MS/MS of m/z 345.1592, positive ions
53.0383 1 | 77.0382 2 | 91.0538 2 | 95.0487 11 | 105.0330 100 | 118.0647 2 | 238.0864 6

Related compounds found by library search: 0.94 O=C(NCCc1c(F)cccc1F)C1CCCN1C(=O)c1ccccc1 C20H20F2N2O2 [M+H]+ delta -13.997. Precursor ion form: [M+H]+. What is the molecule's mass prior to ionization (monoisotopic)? 344.1525. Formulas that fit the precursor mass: C14H30ClO5P (0.0 ppm), C22H20N2O2 (-1.6 ppm), C12H26FN2O6P (+2.0 ppm), C9H19F3N8O3 (-3.8 ppm); 31 CHNOPSFCl formulas within 5 ppm. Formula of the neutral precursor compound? C22H20N2O2. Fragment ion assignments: 238.0864 C15H12NO2+, 105.0330 C7H5O+. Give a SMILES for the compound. CN(C(=O)c1ccccc1)c1ccccc1C(=O)NCc1ccccc1. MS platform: Orbitrap ID-X. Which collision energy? NCE 60%.
